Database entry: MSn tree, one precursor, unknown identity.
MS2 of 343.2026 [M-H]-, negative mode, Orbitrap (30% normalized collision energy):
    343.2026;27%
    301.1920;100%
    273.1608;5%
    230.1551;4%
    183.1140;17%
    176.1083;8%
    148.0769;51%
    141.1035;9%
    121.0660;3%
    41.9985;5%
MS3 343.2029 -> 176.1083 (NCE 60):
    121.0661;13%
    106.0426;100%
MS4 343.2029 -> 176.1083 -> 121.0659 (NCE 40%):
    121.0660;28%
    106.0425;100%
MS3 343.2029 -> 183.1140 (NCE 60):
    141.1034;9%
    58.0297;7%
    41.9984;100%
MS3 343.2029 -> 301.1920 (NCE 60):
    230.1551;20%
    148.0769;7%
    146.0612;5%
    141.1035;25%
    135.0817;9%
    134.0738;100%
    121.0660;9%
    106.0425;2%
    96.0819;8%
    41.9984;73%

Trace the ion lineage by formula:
C20H27N2O3- -(C9H13NO2)-> C11H14NO- -(C3H5N)-> C8H9O-
C20H27N2O3- -(C11H12O)-> C9H15N2O2-
C20H27N2O3- -(C2H2O)-> C18H25N2O2-
formula: C20H28N2O3
name: 1-acetamido-N-(8-ethyl-3,4-dihydro-2H-1-benzopyran-4-yl)cyclohexane-1-carboxamide
smiles: CCc1cccc2c1OCCC2NC(=O)C1(NC(C)=O)CCCCC1
